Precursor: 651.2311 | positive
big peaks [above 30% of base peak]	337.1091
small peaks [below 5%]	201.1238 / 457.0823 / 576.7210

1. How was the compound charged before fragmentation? [2M+Na]+
2. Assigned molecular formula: C16H18N4OS
3. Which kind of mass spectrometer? Bruker timsTOF Pro 2
4. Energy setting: 40 eV
5. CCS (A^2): 233.1
